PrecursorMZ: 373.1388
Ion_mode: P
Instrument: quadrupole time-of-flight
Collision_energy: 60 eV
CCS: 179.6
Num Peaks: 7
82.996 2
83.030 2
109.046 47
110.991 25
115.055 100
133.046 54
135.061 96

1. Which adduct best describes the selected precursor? [M+H]+
2. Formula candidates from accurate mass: C20H21FN2O2S (+2.0 ppm), C22H19F3O2 (-5.9 ppm), C15H30ClO4PS (+6.5 ppm); 113 CHNOPSFCl formulas within 10 ppm
3. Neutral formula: C20H21FN2O2S
4. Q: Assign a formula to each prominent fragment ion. 135.061 C9H8F+, 133.046 C9H6F+, 109.046 C7H6F+
5. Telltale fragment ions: 109.046 = fluorobenzyl
6. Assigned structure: O=C(c1ccsc1)N1CCCN(C(=O)C2(c3ccc(F)cc3)CC2)CC1
